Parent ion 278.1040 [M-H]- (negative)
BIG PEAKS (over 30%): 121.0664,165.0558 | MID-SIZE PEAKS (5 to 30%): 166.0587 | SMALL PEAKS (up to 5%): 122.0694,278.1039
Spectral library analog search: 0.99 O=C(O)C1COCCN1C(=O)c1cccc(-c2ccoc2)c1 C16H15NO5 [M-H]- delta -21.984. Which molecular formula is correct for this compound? C14H17NO5. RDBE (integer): 7. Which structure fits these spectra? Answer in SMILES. COCc1ccc(C(=O)N2CCOCC2C(=O)O)cc1. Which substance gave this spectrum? 4-[4-(methoxymethyl)benzoyl]morpholine-3-carboxylic acid. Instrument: Bruker timsTOF Pro 2. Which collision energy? stepped 20/40/60 eV. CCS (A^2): 170.2.
